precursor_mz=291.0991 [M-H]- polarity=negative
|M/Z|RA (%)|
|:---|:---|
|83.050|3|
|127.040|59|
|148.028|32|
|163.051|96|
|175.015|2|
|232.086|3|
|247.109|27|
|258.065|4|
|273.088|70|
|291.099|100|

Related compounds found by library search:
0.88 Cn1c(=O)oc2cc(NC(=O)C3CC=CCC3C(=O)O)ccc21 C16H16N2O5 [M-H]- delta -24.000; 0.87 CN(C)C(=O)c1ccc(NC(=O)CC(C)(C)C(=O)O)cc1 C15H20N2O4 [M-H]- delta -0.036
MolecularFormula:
C14H16N2O5
Fragment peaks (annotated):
273.088 C14H13N2O4-; 247.109 C13H15N2O3-; 163.051 C8H7N2O2-; 148.028 C7H4N2O2-; 127.040 C6H7O3-
Precursor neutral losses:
H2O (water) to 273.088, CO2 (carbon dioxide) to 247.109
Rings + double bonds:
8
Predicted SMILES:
Cn1c(=O)oc2cc(NC(=O)CC(C)(C)C(=O)O)ccc21
Instrument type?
Bruker timsTOF Pro 2
CE:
20 eV
Collision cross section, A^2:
170.5
